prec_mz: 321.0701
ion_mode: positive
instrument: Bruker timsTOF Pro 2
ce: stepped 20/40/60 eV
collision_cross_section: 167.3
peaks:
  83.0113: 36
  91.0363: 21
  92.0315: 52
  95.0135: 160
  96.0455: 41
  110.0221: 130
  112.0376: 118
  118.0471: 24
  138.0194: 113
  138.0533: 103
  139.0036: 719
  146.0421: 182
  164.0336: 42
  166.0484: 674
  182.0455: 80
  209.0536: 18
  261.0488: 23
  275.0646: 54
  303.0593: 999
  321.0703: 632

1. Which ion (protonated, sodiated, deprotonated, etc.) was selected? [M+H]+
2. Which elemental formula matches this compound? C12H11F3N2O5
3. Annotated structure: O=C(O)c1ccc(C(=O)NC2CCN(CC(F)(F)F)C2=O)o1
